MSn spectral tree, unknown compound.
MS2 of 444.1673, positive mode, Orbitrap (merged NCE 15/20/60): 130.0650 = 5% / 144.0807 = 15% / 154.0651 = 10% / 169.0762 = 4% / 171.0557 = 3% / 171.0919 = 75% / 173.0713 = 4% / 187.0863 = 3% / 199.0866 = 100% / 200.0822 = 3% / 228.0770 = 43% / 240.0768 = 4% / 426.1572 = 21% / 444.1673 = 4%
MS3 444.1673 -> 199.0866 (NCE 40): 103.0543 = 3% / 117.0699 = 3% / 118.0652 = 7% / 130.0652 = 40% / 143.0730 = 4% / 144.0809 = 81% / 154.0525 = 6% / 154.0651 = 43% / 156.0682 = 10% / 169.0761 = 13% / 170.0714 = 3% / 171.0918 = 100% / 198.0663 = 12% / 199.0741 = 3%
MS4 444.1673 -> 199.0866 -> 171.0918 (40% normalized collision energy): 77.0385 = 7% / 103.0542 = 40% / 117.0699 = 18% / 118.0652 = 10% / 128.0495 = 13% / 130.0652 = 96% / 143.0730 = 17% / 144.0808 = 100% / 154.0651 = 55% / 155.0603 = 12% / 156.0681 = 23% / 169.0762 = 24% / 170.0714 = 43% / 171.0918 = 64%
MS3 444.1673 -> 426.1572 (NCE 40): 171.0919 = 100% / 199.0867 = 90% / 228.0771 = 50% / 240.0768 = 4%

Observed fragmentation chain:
C24H22N5O4+ -(C12H11N3O3)-> C12H11N2O+ -(CO)-> C11H11N2+
C24H22N5O4+ -(H2O)-> C24H20N5O3+
Precursor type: [M+H]+. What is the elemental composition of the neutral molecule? C24H21N5O4. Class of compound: Diazanaphthalenes / Benzodiazines. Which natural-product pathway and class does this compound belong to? Alkaloids / Anthranilic acid alkaloids / Quinazoline alkaloids. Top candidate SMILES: CC1C(=O)N2c3ccccc3C3(O)CC4C(=O)NC(C)(c5nc6ccccc6c(=O)n54)N1C23. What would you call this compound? BRD-K35234321-001-01-9.
